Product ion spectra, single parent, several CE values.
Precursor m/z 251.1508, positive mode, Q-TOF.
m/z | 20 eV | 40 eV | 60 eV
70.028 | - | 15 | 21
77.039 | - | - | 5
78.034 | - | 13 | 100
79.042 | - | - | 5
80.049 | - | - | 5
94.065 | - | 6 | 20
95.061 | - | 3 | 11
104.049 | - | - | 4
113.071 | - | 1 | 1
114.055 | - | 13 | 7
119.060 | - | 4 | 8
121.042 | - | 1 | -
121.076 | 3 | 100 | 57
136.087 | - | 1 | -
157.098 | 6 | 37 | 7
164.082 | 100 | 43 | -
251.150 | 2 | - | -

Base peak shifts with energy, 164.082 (C8H10N3O+) first, then 78.034 (C5H4N+) at the top of the ramp.
1. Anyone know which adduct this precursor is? [M+H]+
2. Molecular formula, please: C12H18N4O2
3. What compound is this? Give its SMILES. C1CN(C(=O)NCCNc2ccccn2)CCO1
